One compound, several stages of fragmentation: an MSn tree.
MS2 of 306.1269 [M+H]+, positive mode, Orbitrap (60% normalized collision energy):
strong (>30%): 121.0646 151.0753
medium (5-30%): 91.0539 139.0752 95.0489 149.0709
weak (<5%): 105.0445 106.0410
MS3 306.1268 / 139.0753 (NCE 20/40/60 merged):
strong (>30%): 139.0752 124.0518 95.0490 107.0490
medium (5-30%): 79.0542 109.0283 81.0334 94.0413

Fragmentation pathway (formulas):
C15H20N3O2S+, minus C7H9N3S gives C8H11O2+
Give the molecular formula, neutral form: C15H19N3O2S. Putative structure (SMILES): COc1ccc(CNc2nc(SC)ncc2C)c(OC)c1.
